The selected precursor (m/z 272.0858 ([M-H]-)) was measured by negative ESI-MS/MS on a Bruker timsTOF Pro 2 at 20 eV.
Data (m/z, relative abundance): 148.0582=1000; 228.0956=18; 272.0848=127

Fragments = 148.0582 C6H8F2NO-
Formula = C11H13F2N3O3
Smiles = O=C(O)Cn1ccc(NC(=O)C2(C(F)F)CCC2)n1
Name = 2-{3-[1-(difluoromethyl)cyclobutaneamido]-1H-pyrazol-1-yl}acetic acid
